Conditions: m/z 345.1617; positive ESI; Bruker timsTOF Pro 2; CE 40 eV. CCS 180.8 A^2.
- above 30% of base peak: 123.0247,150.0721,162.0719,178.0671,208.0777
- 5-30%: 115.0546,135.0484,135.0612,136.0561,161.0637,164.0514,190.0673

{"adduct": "[M+H]+", "neutral_mass": "344.1536", "precursor_ion": "C19H22FN2O3+", "fragments": "178.0671 C10H9FNO+, 162.0719 C10H9FN+, 150.0721 C9H9FN+", "formula": "C19H21FN2O3", "rdbe": "10", "groups": "amide; aniline nitrogen; benzene ring; morpholine; aryl fluoride", "smiles": "O=C(NCCOc1ccccc1)c1cc(F)ccc1N1CCOCC1"}
